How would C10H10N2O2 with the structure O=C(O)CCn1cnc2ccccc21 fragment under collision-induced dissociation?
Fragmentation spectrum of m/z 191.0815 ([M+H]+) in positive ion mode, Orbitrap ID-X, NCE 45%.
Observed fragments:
# Peak m/z	norm. int.	label
43.0178	0.03	C2H3O+
45.0335	0.08	C2H5O+
55.0178	0.03	C3H3O+
73.0283	0.14	C3H5O2+
92.0494	0.06
118.0526	0.03	C7H6N2+
119.0603	1.00	C7H7N2+
131.0603	0.37	C8H7N2+
132.0683	0.02	C8H8N2+
145.0761	0.09	C9H9N2+
191.0816	0.19	C10H11N2O2+
